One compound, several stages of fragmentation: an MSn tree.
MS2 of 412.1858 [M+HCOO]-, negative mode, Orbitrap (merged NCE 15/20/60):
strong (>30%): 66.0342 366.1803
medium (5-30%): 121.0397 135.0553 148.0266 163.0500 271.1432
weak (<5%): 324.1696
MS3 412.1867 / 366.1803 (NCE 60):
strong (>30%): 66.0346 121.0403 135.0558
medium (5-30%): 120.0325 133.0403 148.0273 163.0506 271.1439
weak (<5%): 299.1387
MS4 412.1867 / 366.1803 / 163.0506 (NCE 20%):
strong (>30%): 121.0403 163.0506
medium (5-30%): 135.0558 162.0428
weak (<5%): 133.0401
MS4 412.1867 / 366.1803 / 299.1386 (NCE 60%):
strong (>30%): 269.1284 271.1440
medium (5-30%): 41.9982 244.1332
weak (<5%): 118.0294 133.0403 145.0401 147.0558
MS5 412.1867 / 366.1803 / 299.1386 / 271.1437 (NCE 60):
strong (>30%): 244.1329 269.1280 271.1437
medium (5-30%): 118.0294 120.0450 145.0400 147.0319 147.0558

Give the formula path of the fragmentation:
C22H26N3O5-, minus CH2O2 gives C21H24N3O3-, minus C13H17NO gives C8H7N2O2-
C22H26N3O5-, minus CH2O2 gives C21H24N3O3-, minus C4H5N gives C17H19N2O3-, minus CO gives C16H19N2O2-
{"formula": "C21H25N3O3", "smiles": "O=C(CC1(Cn2cccc2)CCCCC1)Nc1ccc2c(c1)OCC(=O)N2"}
